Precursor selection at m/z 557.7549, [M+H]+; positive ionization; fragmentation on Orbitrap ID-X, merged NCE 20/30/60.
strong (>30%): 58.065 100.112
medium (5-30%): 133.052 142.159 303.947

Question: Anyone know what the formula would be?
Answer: C9H6I3NO3
Question: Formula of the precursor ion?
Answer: C9H7I3NO3+
Question: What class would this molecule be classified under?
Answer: Benzene and substituted derivatives / Benzoic acids and derivatives
Question: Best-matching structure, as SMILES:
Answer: CC(=O)Nc1c(I)cc(I)c(C(=O)O)c1I
Question: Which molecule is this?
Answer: Acetrizoic acid
